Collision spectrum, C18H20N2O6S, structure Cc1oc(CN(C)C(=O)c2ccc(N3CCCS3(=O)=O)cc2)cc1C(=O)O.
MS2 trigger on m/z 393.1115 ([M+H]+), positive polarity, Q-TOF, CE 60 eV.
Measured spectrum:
  (78.0347, 2)
  (79.0187, 13) [C5H3O+]
  (93.0346, 12) [C6H5O+]
  (104.0503, 8) [C7H6N+]
  (106.0664, 10) [C7H8N+]
  (117.0575, 3) [C8H7N+]
  (121.0294, 100) [C7H5O2+]
  (132.0454, 56) [C8H6NO+]
  (139.0398, 53) [C7H7O3+]
  (160.0768, 3) [C10H10NO+]
  (163.0882, 4) [C9H11N2O+]
  (224.0385, 44) [C10H10NO3S+]
